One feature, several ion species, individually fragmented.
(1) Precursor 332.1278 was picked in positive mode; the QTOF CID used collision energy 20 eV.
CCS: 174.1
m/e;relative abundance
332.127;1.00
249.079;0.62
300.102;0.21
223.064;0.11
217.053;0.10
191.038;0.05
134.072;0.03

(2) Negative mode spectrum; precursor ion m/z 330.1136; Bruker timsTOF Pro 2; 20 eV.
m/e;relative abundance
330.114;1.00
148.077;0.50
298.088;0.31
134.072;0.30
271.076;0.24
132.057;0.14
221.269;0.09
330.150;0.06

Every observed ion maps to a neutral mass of 331.1205 from 332.1278 as [M+H]+, 331.1209 from 330.1136 as [M-H]-.
Identify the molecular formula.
C16H18ClN5O
Key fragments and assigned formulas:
from the [M+H]+ precursor, 300.102 C15H15ClN5+, 249.079 C13H14ClN2O+, 223.064 C11H12ClN2O+, 217.053 C12H10ClN2+, 191.038 C10H8ClN2+
Any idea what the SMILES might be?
COC1CC(c2nc(C)n[nH]2)N(Cc2ccc(Cl)cc2C#N)C1
